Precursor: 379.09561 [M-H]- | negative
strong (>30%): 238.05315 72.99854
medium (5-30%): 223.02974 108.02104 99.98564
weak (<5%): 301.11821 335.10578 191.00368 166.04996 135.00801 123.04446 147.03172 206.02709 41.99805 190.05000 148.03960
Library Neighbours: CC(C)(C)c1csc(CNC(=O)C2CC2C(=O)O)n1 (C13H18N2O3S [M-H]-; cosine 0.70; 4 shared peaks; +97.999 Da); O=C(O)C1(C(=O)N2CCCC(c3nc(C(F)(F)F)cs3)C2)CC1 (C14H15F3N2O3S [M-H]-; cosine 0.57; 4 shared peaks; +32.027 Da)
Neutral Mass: 380.1042
Formula: C17H20N2O6S
Precursor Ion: C17H19N2O6S-
Np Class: Amino acids and Peptides > β-lactams > Penicillins
Groups: carboxylic acid, amide, lactam, methoxy, thioether, benzene ring
Name: methicillin
Smiles: COc1cccc(OC)c1C(=O)NC1C(=O)N2C1SC(C)(C)C2C(=O)O
Reported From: Tanacetum argenteum
Instrument: Orbitrap ID-X
Collision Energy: stepped or merged NCE 15/20/60
